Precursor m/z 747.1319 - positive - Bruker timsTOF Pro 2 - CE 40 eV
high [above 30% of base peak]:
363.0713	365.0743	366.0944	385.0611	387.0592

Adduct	[2M+Na]+
Neutral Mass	362.0701
Formula	C17H16Cl2N4O
